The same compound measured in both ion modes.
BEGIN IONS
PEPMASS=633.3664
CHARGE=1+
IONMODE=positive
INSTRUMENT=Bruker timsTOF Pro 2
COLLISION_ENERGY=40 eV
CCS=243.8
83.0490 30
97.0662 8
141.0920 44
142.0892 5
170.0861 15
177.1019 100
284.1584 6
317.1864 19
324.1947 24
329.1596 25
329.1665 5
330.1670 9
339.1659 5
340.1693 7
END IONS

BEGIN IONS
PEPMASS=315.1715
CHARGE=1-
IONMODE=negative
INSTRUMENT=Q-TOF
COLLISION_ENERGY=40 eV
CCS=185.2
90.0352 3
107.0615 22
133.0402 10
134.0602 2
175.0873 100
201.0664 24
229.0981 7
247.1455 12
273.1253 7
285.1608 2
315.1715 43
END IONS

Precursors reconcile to 316.1796 from 633.3664 as [2M+H]+; 316.1788 from 315.1715 as [M-H]-.
1. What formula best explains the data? C18H24N2O3
2. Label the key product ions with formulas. from the [2M+H]+ precursor, 317.1864 C18H25N2O3+, 177.1019 C10H13N2O+, 141.0920 C8H13O2+, 97.0662 C6H9O+, 83.0490 C5H7O+
3. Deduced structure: CC(C(=O)Nc1cccc(NC(=O)C2CC2)c1)C1CCOCC1
